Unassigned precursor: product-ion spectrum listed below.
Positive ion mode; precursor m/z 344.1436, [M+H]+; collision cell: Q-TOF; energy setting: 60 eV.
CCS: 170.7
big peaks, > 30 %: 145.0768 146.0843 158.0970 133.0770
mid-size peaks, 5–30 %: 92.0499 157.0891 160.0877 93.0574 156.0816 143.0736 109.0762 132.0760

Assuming [M+H]+, what neutral mass results? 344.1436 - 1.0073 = 343.1363 Da.
Formula: C18H21N3O2S, +2.6 ppm, RDBE 10 (one of 60 candidates at 10 ppm).
Assign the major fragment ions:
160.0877 C9H10N3+, loss of C9H12O2S
146.0843 C9H10N2+, loss of C9H12NO2S
145.0768 C9H9N2+, loss of C9H13NO2S
133.0770 C8H9N2+, loss of C10H13NO2S
It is 3-(methanesulfonylmethyl)-2-methyl-N-({6-methylimidazo[1,2-a]pyridin-3-yl}methyl)aniline, C18H21N3O2S; SMILES string Cc1ccc2ncc(CNc3cccc(CS(C)(=O)=O)c3C)n2c1.
